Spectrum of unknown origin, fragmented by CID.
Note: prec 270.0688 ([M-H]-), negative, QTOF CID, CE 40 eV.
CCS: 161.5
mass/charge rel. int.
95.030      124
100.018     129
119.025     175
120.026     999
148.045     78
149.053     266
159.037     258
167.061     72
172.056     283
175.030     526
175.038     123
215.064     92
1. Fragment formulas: 175.038 C8H5N3O2-; 159.037 C9H4FN2-; 95.030 C6H4F-
2. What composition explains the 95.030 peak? C6H4F-
3. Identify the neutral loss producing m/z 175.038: C6H4F
4. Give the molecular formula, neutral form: C14H10FN3O2
5. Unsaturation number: 11
6. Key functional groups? amide; benzene ring; furan; pyrazole; aryl fluoride
7. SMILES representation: O=C(Nc1cnn(-c2ccccc2F)c1)c1ccoc1
